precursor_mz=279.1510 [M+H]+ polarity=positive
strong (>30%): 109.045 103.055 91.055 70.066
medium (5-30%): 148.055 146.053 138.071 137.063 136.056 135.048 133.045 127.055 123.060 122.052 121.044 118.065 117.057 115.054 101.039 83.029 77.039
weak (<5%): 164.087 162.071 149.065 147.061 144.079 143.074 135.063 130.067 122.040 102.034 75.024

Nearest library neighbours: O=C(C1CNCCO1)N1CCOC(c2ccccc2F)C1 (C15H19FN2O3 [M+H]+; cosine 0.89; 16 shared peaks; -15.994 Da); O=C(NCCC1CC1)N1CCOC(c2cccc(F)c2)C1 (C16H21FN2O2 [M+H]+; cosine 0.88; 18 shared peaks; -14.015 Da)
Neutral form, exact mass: 278.1431
Possible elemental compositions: C15H19FN2O2 (+2.4 ppm), C13H24FO3P (-3.5 ppm), C10H20ClFN6 (+5.5 ppm), C18H18N2O (+6.5 ppm), C12H23FN2O2S (-9.7 ppm); 14 CHNOPSFCl formulas within 10 ppm
Formula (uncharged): C15H19FN2O2
Present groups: amide, secondary amine, benzene ring, morpholine, aryl fluoride
Structure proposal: Fc1ccccc1C1CN(C(=O)CNC2CC2)CCO1
Instrument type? Bruker timsTOF Pro 2
CE: 60 eV
Collision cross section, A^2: 168.3
